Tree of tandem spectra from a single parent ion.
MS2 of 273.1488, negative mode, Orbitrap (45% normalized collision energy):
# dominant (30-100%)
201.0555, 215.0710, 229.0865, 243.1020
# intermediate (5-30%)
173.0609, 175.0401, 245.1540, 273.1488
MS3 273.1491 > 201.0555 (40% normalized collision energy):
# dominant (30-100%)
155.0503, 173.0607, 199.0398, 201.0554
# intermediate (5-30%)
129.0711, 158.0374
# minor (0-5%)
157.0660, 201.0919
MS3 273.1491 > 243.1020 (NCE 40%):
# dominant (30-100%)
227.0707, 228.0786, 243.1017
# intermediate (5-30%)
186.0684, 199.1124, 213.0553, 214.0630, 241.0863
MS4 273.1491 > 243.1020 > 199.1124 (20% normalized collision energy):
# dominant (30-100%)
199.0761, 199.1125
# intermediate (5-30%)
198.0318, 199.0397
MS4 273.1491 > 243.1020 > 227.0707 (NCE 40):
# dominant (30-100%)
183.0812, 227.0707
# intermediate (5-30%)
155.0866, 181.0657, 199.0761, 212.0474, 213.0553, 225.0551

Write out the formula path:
C17H21O3- -(C5H12)-> C12H9O3-
C17H21O3- -(C2H6)-> C15H15O3- -(CO2)-> C14H15O-
C17H21O3- -(C2H6)-> C15H15O3- -(CH4)-> C14H11O3-
1. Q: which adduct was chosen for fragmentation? [M-H]-
2. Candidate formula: C17H22O3
3. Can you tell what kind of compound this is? Organooxygen compounds / Carbonyl compounds
4. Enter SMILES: CCC(C)C=C(C)C=Cc1cc(O)c(C)c(O)c1C=O
